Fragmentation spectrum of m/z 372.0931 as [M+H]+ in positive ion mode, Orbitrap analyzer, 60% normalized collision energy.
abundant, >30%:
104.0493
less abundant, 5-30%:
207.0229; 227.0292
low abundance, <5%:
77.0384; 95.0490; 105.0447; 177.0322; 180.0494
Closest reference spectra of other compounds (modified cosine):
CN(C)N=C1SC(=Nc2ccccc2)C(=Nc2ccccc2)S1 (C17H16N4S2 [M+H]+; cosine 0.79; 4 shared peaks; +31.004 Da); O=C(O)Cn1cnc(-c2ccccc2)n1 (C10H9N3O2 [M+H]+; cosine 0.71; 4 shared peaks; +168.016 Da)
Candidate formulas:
C17H11F6N3 (+0.3 ppm), C18H20Cl2FNO2 (+0.8 ppm), C17H14FN5O2S (+1.6 ppm); 63 CHNOPSFCl formulas within 5 ppm
Elemental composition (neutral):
C17H11F6N3
Structural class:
1,3,5-triazines
Identify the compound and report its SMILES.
FC(F)(F)C1(C(F)(F)F)N=C(c2ccccc2)NC(c2ccccc2)=N1
